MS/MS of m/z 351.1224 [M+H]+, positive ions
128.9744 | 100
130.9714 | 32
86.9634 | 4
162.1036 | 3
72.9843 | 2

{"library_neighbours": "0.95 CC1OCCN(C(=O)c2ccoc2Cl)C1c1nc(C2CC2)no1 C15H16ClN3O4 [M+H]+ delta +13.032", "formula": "C16H19ClN4O3", "smiles": "COCc1n[nH]c(C2CN(C(=O)c3ccoc3Cl)CC2C2CC2)n1", "name": "5-[(3R,4R)-1-(2-chlorofuran-3-carbonyl)-4-cyclopropylpyrrolidin-3-yl]-3-(methoxymethyl)-1H-1,2,4-triazole", "instrument": "Bruker timsTOF Pro 2", "collision_energy": "40 eV", "ccs": "179.3"}
